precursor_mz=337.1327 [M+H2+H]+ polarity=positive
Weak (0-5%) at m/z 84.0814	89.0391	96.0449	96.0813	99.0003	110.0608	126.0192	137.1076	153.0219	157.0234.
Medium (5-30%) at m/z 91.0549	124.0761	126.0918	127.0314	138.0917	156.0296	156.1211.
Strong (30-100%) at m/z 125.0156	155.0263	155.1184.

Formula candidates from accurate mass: C15H18N4O3S (-0.6 ppm), C10H21F3N4OS2 (-3.3 ppm), C13H25Cl2FO4 (-4.8 ppm), C13H23ClF3O2P (+6.4 ppm), C9H16FN8O3P (+9.2 ppm); 76 CHNOPSFCl formulas within 10 ppm
Elemental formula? C15H18N4O3S
Top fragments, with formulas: 155.0263 C6H7N2OS+, 127.0314 C5H7N2S+, 125.0156 C5H5N2S+
Structure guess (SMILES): COC(=O)c1csc(NC(=O)N2CCC(c3c[nH]cn3)CC2)c1
Instrument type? Bruker timsTOF Pro 2
Which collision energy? 40 eV
CCS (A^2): 180.2
